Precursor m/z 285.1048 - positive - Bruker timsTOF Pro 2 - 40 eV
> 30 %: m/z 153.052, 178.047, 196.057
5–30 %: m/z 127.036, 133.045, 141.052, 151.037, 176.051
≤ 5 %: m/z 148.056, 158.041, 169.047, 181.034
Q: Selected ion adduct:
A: [M+H]+
Q: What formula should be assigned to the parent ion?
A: C13H15F2N2O3+
Q: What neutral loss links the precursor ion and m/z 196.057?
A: C3H7NO2
Q: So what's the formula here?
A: C13H14F2N2O3
Q: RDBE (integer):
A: 7
Q: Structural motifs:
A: carboxylic acid, urea, benzene ring, aryl fluoride
Q: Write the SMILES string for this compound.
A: O=C(O)CCNC(=O)N1CCc2c(F)cc(F)cc2C1
